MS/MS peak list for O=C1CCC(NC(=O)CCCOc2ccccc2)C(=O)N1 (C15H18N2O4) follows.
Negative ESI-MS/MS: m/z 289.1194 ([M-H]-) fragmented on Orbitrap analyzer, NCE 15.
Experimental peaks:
82.0293:2[C4H4NO-] 93.0340:100[C6H5O-] 109.0766:4[C6H9N2-] 127.0507:49[C5H7N2O2-] 195.0768:51[C9H11N2O3-] 289.1190:32[C15H17N2O4-]
